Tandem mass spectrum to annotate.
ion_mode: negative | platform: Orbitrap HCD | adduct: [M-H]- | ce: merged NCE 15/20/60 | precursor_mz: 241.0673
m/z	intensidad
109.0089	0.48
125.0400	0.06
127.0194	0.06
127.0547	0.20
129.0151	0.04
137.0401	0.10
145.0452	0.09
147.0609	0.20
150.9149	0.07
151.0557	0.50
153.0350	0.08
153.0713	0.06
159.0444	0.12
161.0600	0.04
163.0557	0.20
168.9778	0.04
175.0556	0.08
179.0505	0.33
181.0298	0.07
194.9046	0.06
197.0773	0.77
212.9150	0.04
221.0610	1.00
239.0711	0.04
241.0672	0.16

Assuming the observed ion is [M-H]-, M is 241.0673 + 1.0073 = 242.0746 Da.
12 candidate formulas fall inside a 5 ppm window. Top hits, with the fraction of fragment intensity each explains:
C6H13F2N4O2P +0.7 ppm, 46%
C15H11FO2 +1.1 ppm, 55%
C5H9F3N6O2 +2.8 ppm, 55%
C12H12F2O3 -3.6 ppm, 95%
Selected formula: C12H12F2O3 (error -3.6 ppm, RDBE 6).
Top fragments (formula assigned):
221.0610 C12H10FO3-, loss of hydrogen fluoride (FH)
197.0773 C11H11F2O-, loss of carbon dioxide (CO2)
179.0505 C10H8FO2-, loss of C2H3FO
175.0556 C11H8FO-, loss of CH3FO2
163.0557 C10H8FO-, loss of C2H3FO2
161.0600 C10H9O2-, loss of C2H2F2O
159.0444 C10H7O2-, loss of C2H4F2O
147.0609 C10H8F-, loss of C2H3FO3
145.0452 C10H6F-, loss of C2H5FO3
These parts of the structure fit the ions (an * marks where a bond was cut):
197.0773 *C1(c2ccc(F)cc2F)CCOCC1
Formula C12H12F2O3 - structure C1COCCC1(C(=O)O)c1ccc(F)cc1F.
